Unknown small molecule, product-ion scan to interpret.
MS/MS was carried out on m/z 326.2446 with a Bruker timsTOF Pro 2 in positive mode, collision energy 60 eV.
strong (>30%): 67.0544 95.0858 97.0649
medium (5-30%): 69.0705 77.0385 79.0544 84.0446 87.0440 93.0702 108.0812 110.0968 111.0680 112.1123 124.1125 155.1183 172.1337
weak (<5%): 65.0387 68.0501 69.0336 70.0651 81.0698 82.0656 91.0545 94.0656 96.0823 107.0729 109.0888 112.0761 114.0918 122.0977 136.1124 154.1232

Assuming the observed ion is [M+H]+, M is 326.2446 - 1.0073 = 325.2373 Da.
At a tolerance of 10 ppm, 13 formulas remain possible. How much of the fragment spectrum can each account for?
C17H31N3O3 +2.4 ppm, 99%
C15H28FN7 -5.2 ppm, 71%
C11H32N7O2P +5.6 ppm, 16%
C10H28FN9O2 +7.1 ppm, 19%
C22H31NO -10.0 ppm, 90%
The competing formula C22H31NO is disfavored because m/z 172.1337, explained by C17H31N3O3 as C9H18NO2+, is not a subformula ion of it.
Most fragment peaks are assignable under C17H31N3O3, so it is kept (+2.4 ppm, RDBE 4).
Candidate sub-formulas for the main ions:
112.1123 C7H14N+, loss of C10H18N2O3
97.0649 C6H9O+, loss of C11H23N3O2
95.0858 C7H11+, loss of C10H21N3O3
84.0446 C4H6NO+, loss of C13H26N2O2
79.0544 C6H7+, loss of C11H25N3O3
69.0705 C5H9+, loss of C12H23N3O3
67.0544 C5H7+, loss of C12H25N3O3
Possible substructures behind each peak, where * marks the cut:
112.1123 *C1CCCCC1CN
97.0649 *CC1(*)CCOCC1
95.0858 *CC1CCCCC1*
79.0544 *C1CCCCC1*
All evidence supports C17H31N3O3 with the connectivity CC1CN(C(=O)NC2CCCCC2CN)CC2(CCOCC2)O1.
